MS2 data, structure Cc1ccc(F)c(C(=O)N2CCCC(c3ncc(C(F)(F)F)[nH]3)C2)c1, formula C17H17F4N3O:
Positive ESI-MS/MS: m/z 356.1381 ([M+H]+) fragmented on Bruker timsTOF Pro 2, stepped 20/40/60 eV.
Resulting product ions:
83.029 | 0.05; 109.045 | 0.26; 137.041 | 1.00 C8H6FO+; 336.133 | 0.02 C17H17F3N3O+; 356.140 | 0.92 C17H18F4N3O+
